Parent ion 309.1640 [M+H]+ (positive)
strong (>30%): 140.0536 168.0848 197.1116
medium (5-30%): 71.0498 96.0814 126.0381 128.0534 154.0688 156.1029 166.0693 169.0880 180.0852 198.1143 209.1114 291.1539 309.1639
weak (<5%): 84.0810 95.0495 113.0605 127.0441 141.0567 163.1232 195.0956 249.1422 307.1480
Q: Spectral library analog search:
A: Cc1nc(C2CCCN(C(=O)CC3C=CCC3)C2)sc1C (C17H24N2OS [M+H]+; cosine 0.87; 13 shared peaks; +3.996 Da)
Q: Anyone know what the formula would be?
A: C16H24N2O2S
Q: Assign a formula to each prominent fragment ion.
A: 209.1114 C11H17N2S+, 197.1116 C10H17N2S+, 180.0852 C10H14NS+, 168.0848 C9H14NS+, 140.0536 C7H10NS+, 128.0534 C6H10NS+, 126.0381 C6H8NS+, 71.0498 C4H7O+
Q: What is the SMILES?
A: n1c(C2CCCN(CC3(CC(=O)O)CC3)C2)sc(C)c1C
Q: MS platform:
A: Bruker timsTOF Pro 2
Q: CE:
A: 40 eV
Q: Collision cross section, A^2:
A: 168.3
